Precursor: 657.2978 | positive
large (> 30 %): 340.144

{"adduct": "[2M+Na]+", "formula": "C17H20FN3O2", "instrument": "Bruker timsTOF Pro 2", "collision_energy": "20/40/60 eV combined", "ccs": "259.2"}
